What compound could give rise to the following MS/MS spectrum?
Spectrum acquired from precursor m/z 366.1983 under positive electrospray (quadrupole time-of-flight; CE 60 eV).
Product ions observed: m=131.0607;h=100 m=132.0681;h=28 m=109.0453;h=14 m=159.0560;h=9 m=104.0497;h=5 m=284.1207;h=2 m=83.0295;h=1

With [M+H]+ as the ion type, we get M = 366.1983 - 1.0073 = 365.1910.
Mass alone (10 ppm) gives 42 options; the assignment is C22H24FN3O, error +1.9 ppm, RDBE 12.
Fragments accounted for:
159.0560 C9H7N2O+, loss of C13H18FN
132.0681 C8H8N2+, loss of C14H17FNO
131.0607 C8H7N2+, loss of C14H18FNO
109.0453 C7H6F+, loss of C15H19N3O; fluorobenzyl
104.0497 C7H6N+, loss of C15H19FN2O
Fragment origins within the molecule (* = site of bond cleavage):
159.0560 *C(=O)Cc1c[nH]c2ncccc12
132.0681 *Cc1c[nH]c2ncccc12
131.0607 *Cc1c[nH]c2ncccc12
109.0453 *Cc1ccccc1F
Annotation: O=C(Cc1c[nH]c2ncccc12)N(Cc1ccccc1F)C1CCCCC1, C22H24FN3O
